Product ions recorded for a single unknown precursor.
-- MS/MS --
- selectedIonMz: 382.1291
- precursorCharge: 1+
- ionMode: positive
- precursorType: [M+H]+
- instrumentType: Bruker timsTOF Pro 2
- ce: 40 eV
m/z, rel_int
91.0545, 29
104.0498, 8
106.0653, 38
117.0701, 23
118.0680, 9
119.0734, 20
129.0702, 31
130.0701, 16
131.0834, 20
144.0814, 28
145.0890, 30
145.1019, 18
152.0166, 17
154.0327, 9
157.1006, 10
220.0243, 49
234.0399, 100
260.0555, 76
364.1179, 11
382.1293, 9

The [M+H]+ assignment implies a neutral mass of 382.1291 - 1.0073 = 381.1218 Da.
Accurate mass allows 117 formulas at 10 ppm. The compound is C19H21F2NO3S (+2.1 ppm, 9 rings plus double bonds).
What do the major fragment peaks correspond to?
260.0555 C11H12F2NO2S+, loss of C8H10O
234.0399 C9H10F2NO2S+, loss of C10H12O
220.0243 C8H8F2NO2S+, loss of C11H14O
145.0890 C10H11N+, loss of C9H11F2O3S
129.0702 C10H9+, loss of C9H13F2NO3S
106.0653 C7H8N+, loss of C12H14F2O3S
91.0545 C7H7+, loss of C12H15F2NO3S; benzyl/tropylium
The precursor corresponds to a C19H21F2NO3S species with structure c1ccc(S(=O)(=O)C(F)F)c(N2CCC(c3ccccc3)C(CO)C2)c1.
